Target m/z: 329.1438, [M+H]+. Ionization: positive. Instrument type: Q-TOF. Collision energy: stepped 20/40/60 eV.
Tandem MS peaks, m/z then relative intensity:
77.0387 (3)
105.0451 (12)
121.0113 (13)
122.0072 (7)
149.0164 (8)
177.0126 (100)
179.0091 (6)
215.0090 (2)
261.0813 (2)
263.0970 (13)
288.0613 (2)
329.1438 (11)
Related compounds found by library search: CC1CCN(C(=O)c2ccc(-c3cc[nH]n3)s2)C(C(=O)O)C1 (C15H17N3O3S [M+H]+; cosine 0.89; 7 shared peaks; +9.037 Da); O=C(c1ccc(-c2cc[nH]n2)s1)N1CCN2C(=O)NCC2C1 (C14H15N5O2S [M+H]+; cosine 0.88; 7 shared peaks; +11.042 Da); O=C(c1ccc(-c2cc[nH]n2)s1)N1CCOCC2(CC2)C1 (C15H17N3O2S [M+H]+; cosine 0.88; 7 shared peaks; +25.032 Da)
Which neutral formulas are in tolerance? C17H20N4OS (+2.3 ppm), C22H17FN2 (-3.2 ppm), C16H22ClFN2O2 (+3.5 ppm), C9H18F6N4O2 (+9.5 ppm); 49 CHNOPSFCl formulas within 10 ppm
Q: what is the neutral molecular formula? C17H20N4OS
What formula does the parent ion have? C17H21N4OS+
What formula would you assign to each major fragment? 263.0970 C12H15N4OS+; 177.0126 C8H5N2OS+; 149.0164 C7H5N2S+
Annotated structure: O=C(c1ccc(-c2cc[nH]n2)s1)N1CCN(C(C)(C)C#C)CC1
